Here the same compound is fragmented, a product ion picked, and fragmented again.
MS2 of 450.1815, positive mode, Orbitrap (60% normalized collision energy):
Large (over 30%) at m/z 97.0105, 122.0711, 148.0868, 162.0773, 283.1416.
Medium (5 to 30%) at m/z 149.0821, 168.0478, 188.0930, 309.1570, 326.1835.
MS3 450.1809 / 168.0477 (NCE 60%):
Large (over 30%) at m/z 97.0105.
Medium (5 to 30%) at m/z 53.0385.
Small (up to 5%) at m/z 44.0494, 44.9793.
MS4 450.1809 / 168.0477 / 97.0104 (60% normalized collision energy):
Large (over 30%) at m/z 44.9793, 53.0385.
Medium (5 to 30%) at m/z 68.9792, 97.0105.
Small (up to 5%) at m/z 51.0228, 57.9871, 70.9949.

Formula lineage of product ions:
C21H24N9OS+, minus C13H14N8 gives C8H10NOS+, minus C3H5NO gives C5H5S+
1. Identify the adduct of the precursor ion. [M+H]+
2. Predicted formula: C21H23N9OS
3. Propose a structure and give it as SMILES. C(=O)(Cc1cccs1)NCCn1ncc2c(N3CCN(c4ncccn4)CC3)ncnc21
